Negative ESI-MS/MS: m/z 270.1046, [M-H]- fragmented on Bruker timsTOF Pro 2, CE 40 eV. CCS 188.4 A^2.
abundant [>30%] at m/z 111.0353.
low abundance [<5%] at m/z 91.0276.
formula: C15H14FN3O
smiles: O=C(Nc1ccncc1F)NC1CC1c1ccccc1
name: 1-(3-fluoropyridin-4-yl)-3-(2-phenylcyclopropyl)urea
